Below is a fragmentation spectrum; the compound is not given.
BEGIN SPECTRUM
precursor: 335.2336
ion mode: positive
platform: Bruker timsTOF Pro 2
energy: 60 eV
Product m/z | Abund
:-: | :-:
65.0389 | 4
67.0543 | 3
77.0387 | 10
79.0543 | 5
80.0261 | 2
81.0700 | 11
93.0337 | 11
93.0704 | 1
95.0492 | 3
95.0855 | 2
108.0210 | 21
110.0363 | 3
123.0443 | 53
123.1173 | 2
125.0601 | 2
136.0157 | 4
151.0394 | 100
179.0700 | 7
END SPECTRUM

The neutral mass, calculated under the [M+H]+ assumption, is 335.2336 - 1.0073 = 334.2263 Da.
Within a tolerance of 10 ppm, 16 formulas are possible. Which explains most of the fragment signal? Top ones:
C19H30N2O3 +2.0 ppm, 97%
C17H32F2N2S +2.7 ppm, 57%
C13H31N6O2P +5.1 ppm, 27%
C12H27FN8O2 +6.7 ppm, 27%
C17H32F2N2S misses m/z 123.0443; C19H30N2O3 gets it as C7H7O2+.
Final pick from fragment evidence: C19H30N2O3, at +2.0 ppm, RDBE 6.
Main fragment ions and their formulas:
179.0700 C10H11O3+, loss of C9H20N2
151.0394 C8H7O3+, loss of C11H24N2
123.0443 C7H7O2+, loss of C12H24N2O
93.0337 C6H5O+, loss of C13H26N2O2
81.0700 C6H9+, loss of C13H22N2O3
79.0543 C6H7+, loss of C13H24N2O3
77.0387 C6H5+, loss of C13H26N2O3; phenyl
Compound: 4-ethoxy-3-methoxy-N-(2,2,6,6-tetramethylpiperidin-4-yl)benzamide. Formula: C19H30N2O3. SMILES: CC1(C)CC(NC(=O)c2ccc(OCC)c(OC)c2)CC(C)(C)N1.
